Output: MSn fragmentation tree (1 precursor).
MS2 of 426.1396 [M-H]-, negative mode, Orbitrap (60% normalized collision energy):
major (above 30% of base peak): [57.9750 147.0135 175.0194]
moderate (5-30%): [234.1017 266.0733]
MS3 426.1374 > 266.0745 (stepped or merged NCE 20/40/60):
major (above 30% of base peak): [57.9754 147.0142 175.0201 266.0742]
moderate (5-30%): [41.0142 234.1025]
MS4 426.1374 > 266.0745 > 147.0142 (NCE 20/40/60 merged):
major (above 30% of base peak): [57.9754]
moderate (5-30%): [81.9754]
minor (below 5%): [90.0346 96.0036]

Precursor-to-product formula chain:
C24H20N5OS- -(C9H8N2O)-> C15H12N3S- -(C7H7N2)-> C8H5NS-
- Suggest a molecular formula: C24H21N5OS
- Candidate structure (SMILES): Cc1[nH]c(=O)c(C#N)c(C)c1CSc1nnc(-c2ccccc2)n1Cc1ccccc1
